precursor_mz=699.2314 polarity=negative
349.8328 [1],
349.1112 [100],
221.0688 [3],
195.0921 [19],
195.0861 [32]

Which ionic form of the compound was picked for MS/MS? [2M-H]-
Formula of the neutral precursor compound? C16H16F2N4O3
Fragment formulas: 349.1112 C16H15F2N4O3-
MS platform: Bruker timsTOF Pro 2
Which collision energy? 40 eV
CCS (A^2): 247.9
